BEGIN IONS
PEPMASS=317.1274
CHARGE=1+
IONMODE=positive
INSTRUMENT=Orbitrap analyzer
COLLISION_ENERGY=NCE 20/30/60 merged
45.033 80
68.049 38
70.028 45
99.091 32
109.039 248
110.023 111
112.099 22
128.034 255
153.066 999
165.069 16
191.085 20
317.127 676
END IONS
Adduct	[M+H]+
Precursor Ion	C12H21N4O4S+
Fragments	153.066 C7H9N2O2+, 110.023 C5H4NO2+, 109.039 C5H5N2O+, 99.091 C5H11N2+, 70.028 C3H4NO+, 68.049 C4H6N+
Formula	C12H20N4O4S
Groups	amide, tertiary amine, sulfonamide, piperazine
Smiles	Cc1cc(C(=O)NCCN2CCN(S(C)(=O)=O)CC2)no1
